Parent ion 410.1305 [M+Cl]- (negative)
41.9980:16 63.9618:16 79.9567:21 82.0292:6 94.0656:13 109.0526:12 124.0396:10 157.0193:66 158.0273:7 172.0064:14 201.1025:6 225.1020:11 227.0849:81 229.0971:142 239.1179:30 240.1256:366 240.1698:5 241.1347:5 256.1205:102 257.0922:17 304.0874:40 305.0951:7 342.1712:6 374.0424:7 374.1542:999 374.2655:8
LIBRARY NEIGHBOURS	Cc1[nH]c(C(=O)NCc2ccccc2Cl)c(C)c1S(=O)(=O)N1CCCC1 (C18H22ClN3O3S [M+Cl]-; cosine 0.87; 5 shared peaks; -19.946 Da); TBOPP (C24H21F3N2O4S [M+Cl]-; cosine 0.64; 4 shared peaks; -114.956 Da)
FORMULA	C19H25N3O3S
NEUTRAL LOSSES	ClH (hydrogen chloride) to 374.1542
GROUPS	amide, sulfonamide, benzene ring, pyrrolidine
SMILES	Cc1cccc(NC(=O)c2[nH]c(C)c(S(=O)(=O)N3CCCC3)c2C)c1C
NAME	N-(2,3-DIMETHYLPHENYL)-3,5-DIMETHYL-4-(PYRROLIDINE-1-SULFONYL)-1H-PYRROLE-2-CARBOXAMIDE
INSTRUMENT	Orbitrap ID-X
COLLISION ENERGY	stepped or merged NCE 15/20/60
